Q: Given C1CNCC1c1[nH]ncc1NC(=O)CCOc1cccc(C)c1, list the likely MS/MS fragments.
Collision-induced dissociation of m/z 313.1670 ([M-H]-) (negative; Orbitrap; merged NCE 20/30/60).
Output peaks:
mz = 107.0497, 134.0354, 177.0775, 205.1087, 313.1668
Relative = 999, 130, 504, 461, 458
ann = C7H7O-, C6H4N3O-, C8H9N4O-, C10H13N4O-, C17H21N4O2-
